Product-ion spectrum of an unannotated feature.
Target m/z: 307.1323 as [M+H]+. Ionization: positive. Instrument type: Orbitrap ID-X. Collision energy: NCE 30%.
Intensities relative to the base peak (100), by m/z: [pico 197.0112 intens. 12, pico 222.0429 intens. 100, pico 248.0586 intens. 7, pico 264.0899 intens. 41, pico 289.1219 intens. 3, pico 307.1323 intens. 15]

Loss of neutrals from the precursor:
H2O (water) to 289.1219
So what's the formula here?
C15H19ClN4O
Identify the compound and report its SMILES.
CCCN1CCN(C(=O)c2cn3cc(Cl)ccc3n2)CC1
Identify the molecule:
1-{6-CHLOROIMIDAZO[1,2-A]PYRIDINE-2-CARBONYL}-4-PROPYLPIPERAZINE
